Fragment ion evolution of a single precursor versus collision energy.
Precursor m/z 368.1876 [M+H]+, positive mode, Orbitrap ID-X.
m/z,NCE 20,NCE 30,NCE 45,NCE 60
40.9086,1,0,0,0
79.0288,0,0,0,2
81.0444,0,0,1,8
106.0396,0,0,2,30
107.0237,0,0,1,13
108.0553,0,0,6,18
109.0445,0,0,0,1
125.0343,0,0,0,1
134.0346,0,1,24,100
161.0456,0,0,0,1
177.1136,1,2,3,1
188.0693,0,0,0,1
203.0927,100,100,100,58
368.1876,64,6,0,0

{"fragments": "203.0927 C10H11N4O+", "formula": "C20H22FN5O", "smiles": "CC(C)c1nnc2ccc(NC(=O)NC3CC(c4cccc(F)c4)C3)cn12"}
